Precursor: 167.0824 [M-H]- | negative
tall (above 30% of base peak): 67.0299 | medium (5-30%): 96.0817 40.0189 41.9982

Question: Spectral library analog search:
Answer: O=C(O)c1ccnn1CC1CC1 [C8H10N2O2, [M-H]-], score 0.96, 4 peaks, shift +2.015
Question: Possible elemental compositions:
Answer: C8H12N2O2 (-1.2 ppm)
Question: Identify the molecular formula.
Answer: C8H12N2O2
Question: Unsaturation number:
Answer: 4
Question: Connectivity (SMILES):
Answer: CC(C)Cn1nccc1C(=O)O
Question: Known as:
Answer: 1-ISOBUTYL-1H-PYRAZOLE-5-CARBOXYLIC ACID
Question: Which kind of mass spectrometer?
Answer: Orbitrap ID-X
Question: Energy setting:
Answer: NCE 60%
